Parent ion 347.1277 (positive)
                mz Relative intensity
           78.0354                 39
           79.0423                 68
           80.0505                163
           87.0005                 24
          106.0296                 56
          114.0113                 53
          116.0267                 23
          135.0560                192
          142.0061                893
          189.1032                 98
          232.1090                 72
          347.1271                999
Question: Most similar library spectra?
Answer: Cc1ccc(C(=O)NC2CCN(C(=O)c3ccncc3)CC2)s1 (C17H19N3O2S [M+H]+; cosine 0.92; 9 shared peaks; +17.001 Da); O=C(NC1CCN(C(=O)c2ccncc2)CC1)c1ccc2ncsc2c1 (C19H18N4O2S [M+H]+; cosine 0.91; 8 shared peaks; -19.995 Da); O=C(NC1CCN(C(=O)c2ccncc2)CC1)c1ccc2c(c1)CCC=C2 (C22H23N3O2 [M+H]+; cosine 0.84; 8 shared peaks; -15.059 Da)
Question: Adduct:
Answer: [M+H]+
Question: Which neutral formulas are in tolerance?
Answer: C17H19ClN4O2 (+2.2 ppm), C17H27ClOS2 (+3.6 ppm), C13H25Cl2FN2O3 (-6.4 ppm), C20H17F3O2 (+6.8 ppm); 87 CHNOPSFCl formulas within 10 ppm
Question: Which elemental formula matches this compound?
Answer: C17H19ClN4O2
Question: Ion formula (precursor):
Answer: C17H20ClN4O2+
Question: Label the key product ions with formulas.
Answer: 142.0061 C6H5ClNO+, 135.0560 C7H7N2O+, 80.0505 C5H6N+
Question: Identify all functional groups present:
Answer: amide; pyridine; piperidine; aryl chloride
Question: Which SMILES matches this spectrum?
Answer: O=C(NC1CCN(C(=O)c2ccncc2)CC1)c1cc(Cl)cn1C
Question: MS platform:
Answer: Bruker timsTOF Pro 2
Question: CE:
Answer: stepped 20/40/60 eV
Question: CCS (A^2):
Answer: 195.8
